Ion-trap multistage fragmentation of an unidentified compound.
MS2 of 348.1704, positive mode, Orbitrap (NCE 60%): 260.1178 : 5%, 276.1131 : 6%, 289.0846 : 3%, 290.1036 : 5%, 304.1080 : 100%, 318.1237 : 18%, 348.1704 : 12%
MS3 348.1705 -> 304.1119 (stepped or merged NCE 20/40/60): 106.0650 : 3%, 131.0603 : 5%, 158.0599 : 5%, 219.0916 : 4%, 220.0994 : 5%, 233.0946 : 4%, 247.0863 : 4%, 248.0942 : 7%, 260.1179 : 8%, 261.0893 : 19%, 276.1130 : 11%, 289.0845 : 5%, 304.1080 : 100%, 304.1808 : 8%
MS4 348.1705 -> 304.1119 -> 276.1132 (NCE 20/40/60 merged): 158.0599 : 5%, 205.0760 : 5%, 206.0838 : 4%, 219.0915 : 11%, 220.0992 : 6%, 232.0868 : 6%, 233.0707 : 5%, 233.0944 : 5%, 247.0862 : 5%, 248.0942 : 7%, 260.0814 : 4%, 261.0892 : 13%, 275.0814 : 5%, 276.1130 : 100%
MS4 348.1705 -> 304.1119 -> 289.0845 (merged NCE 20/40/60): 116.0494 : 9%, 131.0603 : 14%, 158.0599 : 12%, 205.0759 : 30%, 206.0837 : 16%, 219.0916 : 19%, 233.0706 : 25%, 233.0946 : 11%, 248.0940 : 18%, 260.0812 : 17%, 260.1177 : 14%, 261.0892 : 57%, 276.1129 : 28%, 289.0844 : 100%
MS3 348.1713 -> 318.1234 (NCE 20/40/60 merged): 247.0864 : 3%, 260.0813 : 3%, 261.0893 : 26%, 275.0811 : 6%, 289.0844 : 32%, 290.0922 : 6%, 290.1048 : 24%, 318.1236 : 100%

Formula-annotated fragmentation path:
C21H22N3O2+ -(C2H6)-> C19H16N3O2+
{"adduct": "[M+H]+", "formula": "C21H21N3O2", "class": "Phenylpropanoids and polyketides / Coumarins and derivatives", "name": "Coumarin 30", "smiles": "CCN(CC)c1ccc2cc(-c3nc4ccccc4n3C)c(=O)oc2c1"}
